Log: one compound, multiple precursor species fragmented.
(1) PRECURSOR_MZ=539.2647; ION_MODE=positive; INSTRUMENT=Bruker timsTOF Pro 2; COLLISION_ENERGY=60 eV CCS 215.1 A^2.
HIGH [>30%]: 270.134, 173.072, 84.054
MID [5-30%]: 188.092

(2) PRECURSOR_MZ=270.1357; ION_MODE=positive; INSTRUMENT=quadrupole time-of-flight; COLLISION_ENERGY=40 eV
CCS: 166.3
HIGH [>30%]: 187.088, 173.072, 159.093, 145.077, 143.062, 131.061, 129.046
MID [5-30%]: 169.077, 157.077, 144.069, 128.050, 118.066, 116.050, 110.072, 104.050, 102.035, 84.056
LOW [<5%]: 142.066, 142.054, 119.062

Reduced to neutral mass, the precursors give 269.1287 from 539.2647 as [2M+H]+; 269.1284 from 270.1357 as [M+H]+.
Give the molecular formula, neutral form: C14H15N5O. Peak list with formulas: from the [M+H]+ precursor, 187.088 C11H11N2O+; 173.072 C10H9N2O+; 159.093 C10H11N2+; 145.077 C9H9N2+; 131.061 C8H7N2+. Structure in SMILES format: c1(C#N)ccc(N2CCOC(c3nncn3C)C2)cc1.
